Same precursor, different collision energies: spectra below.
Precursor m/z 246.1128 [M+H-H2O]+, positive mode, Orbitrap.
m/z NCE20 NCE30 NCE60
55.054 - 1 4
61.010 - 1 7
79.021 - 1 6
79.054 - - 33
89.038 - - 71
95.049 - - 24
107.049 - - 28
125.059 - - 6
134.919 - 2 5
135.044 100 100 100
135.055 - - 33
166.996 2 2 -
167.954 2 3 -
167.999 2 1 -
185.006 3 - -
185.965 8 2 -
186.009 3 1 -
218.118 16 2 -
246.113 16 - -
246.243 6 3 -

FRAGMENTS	218.118 C13H16NO2+, 135.044 C8H7O2+, 107.049 C7H7O+, 95.049 C6H7O+, 89.038 C7H5+, 79.054 C6H7+
FORMULA	C14H17NO4
SMILES	C1CCC1(CNC(=O)c1ccc(CO)cc1)C(=O)O
